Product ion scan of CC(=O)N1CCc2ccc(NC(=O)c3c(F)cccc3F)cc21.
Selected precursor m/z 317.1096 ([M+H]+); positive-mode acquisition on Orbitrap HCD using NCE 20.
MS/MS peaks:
[136.0752, 23]
[203.0810, 21] <C11H11N2O2+>
[275.0990, 252] <C15H13F2N2O+>
[299.0991, 43] <C17H13F2N2O+>
[317.1092, 999] <C17H15F2N2O2+>
